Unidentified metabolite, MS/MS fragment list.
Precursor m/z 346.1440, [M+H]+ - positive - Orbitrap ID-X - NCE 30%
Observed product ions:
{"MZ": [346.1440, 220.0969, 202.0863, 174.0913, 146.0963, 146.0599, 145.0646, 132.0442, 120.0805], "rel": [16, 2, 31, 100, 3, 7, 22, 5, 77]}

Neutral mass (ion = [M+H]+): 346.1440 - 1.0073 = 345.1367 Da.
Filtering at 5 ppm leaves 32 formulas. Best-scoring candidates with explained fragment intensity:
C14H21ClFN5O2 -0.2 ppm, 100%
C22H19NO3 +0.7 ppm, 100%
C15H19N7OS -1.3 ppm, 100%
C12H17F2N7O3 +1.8 ppm, 100%
C19H20FNO4 -2.6 ppm, 100%
Fragment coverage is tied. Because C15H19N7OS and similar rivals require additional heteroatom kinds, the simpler C22H19NO3 is chosen (+0.7 ppm; RDBE 14).
Reading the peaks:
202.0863 C12H12NO2+, loss of C10H8O
174.0913 C11H12NO+, loss of C11H8O2
146.0963 C10H12N+, loss of C12H8O3
146.0599 C9H8NO+, loss of C13H12O2
145.0646 C10H9O+, loss of C12H11NO2
132.0442 C8H6NO+, loss of C14H14O2
120.0805 C8H10N+, loss of C14H10O3
Suggested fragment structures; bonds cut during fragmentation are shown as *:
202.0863 *C(=O)C1CC(=O)N(c2ccc(C)cc2)C1
174.0913 *C1CC(=O)N(c2ccc(C)cc2)C1
145.0646 *Oc1cccc2ccccc12
132.0442 *C(=O)N(*)c1ccc(C)cc1
The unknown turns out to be naphthalen-1-yl 1-(4-methylphenyl)-5-oxopyrrolidine-3-carboxylate; its formula is C22H19NO3 and its SMILES is Cc1ccc(N2CC(C(=O)Oc3cccc4ccccc34)CC2=O)cc1.
